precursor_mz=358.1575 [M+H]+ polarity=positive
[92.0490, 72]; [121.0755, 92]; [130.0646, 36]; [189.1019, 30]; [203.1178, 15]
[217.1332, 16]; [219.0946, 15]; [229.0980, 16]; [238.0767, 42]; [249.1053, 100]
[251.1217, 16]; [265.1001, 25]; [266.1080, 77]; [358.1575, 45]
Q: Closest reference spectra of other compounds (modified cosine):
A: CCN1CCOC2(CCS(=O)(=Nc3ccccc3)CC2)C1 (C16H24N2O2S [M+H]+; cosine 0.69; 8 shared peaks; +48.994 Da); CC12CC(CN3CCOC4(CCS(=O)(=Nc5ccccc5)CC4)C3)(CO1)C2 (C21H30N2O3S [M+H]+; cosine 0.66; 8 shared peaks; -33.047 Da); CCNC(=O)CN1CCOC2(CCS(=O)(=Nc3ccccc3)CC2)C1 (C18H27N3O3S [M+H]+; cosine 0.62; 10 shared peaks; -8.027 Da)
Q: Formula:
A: C19H23N3O2S
Q: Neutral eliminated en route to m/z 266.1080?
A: C6H6N
Q: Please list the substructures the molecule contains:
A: benzene ring; pyridine; morpholine
Q: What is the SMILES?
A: O=S1(=Nc2ccccc2)CCC2(CC1)CN(c1ccccn1)CCO2
Q: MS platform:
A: Orbitrap ID-X
Q: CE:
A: NCE 30
